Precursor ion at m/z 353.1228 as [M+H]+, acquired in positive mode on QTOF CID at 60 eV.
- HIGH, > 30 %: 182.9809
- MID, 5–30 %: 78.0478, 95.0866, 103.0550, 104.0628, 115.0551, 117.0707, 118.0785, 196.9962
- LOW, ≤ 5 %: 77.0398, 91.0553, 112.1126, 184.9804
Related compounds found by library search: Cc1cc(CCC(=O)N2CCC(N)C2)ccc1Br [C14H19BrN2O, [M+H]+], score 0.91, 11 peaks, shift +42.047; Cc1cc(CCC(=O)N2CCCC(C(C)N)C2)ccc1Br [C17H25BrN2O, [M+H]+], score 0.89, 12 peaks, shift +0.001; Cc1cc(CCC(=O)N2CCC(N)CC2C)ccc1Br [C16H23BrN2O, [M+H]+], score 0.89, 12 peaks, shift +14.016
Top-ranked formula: C17H25BrN2O
What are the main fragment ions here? 182.9809 C8H8Br+, 118.0785 C9H10+, 117.0707 C9H9+
Is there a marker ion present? 91.0553 = benzyl/tropylium; 77.0398 = phenyl
Q: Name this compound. N-(2-amino-1-cyclopentylethyl)-3-(2-bromo-4-methylphenyl)propanamide
Elucidated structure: Cc1ccc(CCC(=O)NC(CN)C2CCCC2)c(Br)c1
